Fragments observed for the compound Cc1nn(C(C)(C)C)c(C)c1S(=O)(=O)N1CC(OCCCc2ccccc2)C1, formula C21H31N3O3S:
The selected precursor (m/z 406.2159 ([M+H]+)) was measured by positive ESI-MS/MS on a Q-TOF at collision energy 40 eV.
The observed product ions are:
peak_mz | 91.0543 | 117.0700 | 159.0230 | 161.0188 | 188.0495 | 214.0656 | 350.1531
int | 0.14 | 0.02 | 1.00 | 0.05 | 0.02 | 0.03 | 0.06
CCS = 195.2
